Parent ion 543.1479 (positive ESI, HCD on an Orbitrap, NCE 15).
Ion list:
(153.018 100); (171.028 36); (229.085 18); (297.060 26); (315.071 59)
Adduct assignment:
[M+H]+
Composition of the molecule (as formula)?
C27H26O12
Structure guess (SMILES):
O=C(OCC1OC(Oc2ccc(C=Cc3cc(O)cc(O)c3)cc2)C(O)C(O)C1O)c1cc(O)c(O)c(O)c1
Name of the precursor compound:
Resveratrol 4'-(6-galloylglucoside)
